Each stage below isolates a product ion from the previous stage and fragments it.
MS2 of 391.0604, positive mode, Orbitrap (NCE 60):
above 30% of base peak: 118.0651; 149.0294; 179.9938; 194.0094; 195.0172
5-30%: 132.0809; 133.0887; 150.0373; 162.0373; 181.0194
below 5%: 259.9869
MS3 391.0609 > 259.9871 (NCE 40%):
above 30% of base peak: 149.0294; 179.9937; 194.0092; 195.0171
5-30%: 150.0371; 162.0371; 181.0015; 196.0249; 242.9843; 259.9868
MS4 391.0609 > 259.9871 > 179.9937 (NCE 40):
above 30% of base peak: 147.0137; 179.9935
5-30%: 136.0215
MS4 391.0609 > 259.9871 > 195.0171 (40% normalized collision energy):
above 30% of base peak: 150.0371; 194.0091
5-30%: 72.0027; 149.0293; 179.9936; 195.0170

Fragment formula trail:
C18H19N2O2S3+ -(C9H9N)-> C9H10NO2S3+ -(CH4O2S)-> C8H6NS2+
C18H19N2O2S3+ -(C9H9N)-> C9H10NO2S3+ -(HO2S)-> C9H9NS2+
adduct	[M+H]+
formula	C18H18N2O2S3
class	Organoheterocyclic compounds / Indoles and derivatives
smiles	Cc1csc(-c2cc(S(=O)(=O)N3c4ccccc4CC3C)c(C)s2)n1
